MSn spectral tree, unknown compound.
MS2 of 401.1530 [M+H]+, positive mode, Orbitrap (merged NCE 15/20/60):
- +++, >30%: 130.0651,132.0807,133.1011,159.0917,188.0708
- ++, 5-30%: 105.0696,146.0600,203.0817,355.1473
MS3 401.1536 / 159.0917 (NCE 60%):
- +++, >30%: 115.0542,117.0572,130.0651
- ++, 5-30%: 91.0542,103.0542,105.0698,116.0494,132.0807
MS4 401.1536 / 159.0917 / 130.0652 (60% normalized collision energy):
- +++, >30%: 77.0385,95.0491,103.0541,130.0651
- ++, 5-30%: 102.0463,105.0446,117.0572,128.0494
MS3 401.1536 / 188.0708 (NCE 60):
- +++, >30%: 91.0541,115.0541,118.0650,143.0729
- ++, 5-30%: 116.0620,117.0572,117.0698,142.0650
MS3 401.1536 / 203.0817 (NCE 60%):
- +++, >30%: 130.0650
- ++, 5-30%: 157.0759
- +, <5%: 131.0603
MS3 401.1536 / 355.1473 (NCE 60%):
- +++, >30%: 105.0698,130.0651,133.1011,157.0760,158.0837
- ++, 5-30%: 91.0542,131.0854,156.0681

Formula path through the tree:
C21H25N2O4S+, minus C11H14O4S gives C10H11N2+, minus CH3N gives C9H8N+
C21H25N2O4S+, minus C10H15NO2S gives C11H10NO2+
C21H25N2O4S+, minus C10H14O2S gives C11H11N2O2+
C21H25N2O4S+, minus CH2O2 gives C20H23N2O2S+
formula: C21H24N2O4S
class: Benzenoids > Benzene and substituted derivatives > Benzenesulfonamides
smiles: c12ccccc1[nH]cc2CC(NS(=O)(=O)c1c(C)c(C)cc(C)c1C)C(=O)O
name: N-[(2,3,5,6-tetramethylphenyl)sulfonyl]tryptophan
